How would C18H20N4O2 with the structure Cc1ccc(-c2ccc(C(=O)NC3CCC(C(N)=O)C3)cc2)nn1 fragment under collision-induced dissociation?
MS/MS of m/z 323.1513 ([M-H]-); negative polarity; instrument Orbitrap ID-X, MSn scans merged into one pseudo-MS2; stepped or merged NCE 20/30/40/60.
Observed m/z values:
s [30-100%]: 305.1406; 323.1512 | m [5-30%]: 41.9983; 169.0770; 212.0825 | w [0-5%]: 135.0563; 141.0710
